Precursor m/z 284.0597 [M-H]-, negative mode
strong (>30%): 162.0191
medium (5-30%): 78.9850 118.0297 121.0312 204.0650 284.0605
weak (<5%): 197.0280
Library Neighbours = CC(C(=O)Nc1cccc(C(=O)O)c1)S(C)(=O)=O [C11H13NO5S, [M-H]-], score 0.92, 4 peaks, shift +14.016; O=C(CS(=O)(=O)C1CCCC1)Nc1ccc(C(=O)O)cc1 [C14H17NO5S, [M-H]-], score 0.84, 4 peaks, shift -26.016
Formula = C12H15NO5S
Fragments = 204.0650 C11H10NO3-; 162.0191 C8H4NO3-; 121.0312 C4H9O2S-; 118.0297 C7H4NO-; 78.9850 CH3O2S-
Smiles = CC(C)(C(=O)Nc1cccc(C(=O)O)c1)S(C)(=O)=O
Instrument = Bruker timsTOF Pro 2
Collision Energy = stepped 20/40/60 eV
Ccs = 181.4
